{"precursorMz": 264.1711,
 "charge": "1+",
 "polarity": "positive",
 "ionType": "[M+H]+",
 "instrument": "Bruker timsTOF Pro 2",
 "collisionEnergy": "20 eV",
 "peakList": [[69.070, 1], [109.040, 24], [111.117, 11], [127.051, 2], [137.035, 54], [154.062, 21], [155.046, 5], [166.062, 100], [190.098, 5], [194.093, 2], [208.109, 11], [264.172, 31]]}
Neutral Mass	263.1634
Formula	C14H21N3O2
Precursor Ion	C14H22N3O2+
Fragments	208.109 C10H14N3O2+; 166.062 C7H8N3O2+; 154.062 C6H8N3O2+; 137.035 C6H5N2O2+; 109.040 C5H5N2O+
Groups	amide, methoxy
Smiles	COc1cncc(C(=O)N2CC(C)(C)C2C(C)C)n1
